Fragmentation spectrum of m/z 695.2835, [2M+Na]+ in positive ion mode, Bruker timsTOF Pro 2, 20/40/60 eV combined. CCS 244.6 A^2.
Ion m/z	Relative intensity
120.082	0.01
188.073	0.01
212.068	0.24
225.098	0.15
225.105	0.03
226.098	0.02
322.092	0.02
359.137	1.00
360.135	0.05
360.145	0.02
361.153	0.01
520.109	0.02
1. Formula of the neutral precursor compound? C20H20N2O3
2. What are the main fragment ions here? 359.137 C20H20N2NaO3+, 212.068 C11H11NNaO2+
3. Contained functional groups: carboxylic acid; amide; benzene ring; indole
4. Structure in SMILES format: CN(C(=O)CCc1ccc2[nH]ccc2c1)C(C(=O)O)c1ccccc1
5. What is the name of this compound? 2-[3-(1H-indol-5-yl)-N-methylpropanamido]-2-phenylacetic acid
